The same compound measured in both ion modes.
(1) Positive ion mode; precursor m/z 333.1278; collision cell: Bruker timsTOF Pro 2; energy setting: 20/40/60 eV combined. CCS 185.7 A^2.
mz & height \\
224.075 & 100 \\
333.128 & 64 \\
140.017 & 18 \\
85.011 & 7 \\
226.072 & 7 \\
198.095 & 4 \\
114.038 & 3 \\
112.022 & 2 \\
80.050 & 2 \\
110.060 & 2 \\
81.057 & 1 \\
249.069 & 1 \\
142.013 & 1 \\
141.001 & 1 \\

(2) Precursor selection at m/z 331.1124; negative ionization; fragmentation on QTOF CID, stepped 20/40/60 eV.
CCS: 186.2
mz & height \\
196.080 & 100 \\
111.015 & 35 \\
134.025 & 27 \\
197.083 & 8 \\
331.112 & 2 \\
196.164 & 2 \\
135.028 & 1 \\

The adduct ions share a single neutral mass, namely 332.1205 from 333.1278 as [M+H]+, 332.1197 from 331.1124 as [M-H]-.
Elemental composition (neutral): C17H20N2O3S
Top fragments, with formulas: from the [M+H]+ precursor, 224.075 C11H14NO2S+; 198.095 C10H16NOS+; 140.017 C6H6NOS+; 114.038 C5H8NS+
Structure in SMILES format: c1ccc(NC(=O)c2sc(NC(=O)C(C)(C)C)cc2C)c(O)c1
What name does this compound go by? 5-(2,2-dimethylpropanamido)-N-(2-hydroxyphenyl)-3-methylthiophene-2-carboxamide
